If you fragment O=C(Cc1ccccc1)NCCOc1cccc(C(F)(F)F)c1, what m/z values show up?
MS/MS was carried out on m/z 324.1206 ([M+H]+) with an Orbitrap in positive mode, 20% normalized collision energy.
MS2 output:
intense (30-100%) at m/z 206.0789.
moderate (5-30%) at m/z 44.0495,91.0541,162.0914,284.1086,324.1205.
